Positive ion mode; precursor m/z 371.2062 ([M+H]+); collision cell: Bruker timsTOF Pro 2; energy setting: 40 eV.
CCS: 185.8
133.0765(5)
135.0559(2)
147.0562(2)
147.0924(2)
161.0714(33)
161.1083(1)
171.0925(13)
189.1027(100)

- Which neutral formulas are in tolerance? C16H30F3N2O2P (-2.1 ppm), C18H25F3N4O (+2.4 ppm), C11H22F4N10 (+6.5 ppm); 55 CHNOPSFCl formulas within 10 ppm
- Formula: C18H25F3N4O
- Assign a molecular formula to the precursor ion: C18H26F3N4O+
- Assigned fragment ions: 189.1027 C11H13N2O+, 171.0925 C8H12FN2O+, 161.0714 C9H9N2O+, 133.0765 C8H9N2+
- What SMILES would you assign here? CC1CN(C(=O)c2cccnc2N2CCCCC2)CCN1CC(F)(F)F
- Name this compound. 2-methyl-4-[2-(piperidin-1-yl)pyridine-3-carbonyl]-1-(2,2,2-trifluoroethyl)piperazine
